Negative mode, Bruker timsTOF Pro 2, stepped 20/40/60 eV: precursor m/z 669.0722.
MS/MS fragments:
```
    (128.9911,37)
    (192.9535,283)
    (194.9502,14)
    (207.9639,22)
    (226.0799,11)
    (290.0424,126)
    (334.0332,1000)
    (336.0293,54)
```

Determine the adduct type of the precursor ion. [2M-H]-
From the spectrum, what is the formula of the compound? C13H15ClFNO4S
Elemental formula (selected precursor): C26H29Cl2F2N2O8S2-
IHD? 6
Please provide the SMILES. CC1CN(S(=O)(=O)c2cc(F)cc(Cl)c2)CCC1C(=O)O
Molecule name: 1-(3-chloro-5-fluorobenzenesulfonyl)-3-methylpiperidine-4-carboxylic acid
